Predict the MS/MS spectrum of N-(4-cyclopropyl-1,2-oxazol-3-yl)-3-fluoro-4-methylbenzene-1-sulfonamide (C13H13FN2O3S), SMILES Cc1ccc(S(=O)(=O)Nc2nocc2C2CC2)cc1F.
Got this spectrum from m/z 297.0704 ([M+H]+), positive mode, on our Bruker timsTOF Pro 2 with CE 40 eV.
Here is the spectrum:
78.0339 3 C5H4N+
80.0497 4 C5H6N+
83.0291 17
95.0605 14 C5H7N2+
108.0447 9 C6H6NO+
109.0451 100 C7H6F+
123.0559 3
124.0586 2
137.0510 3
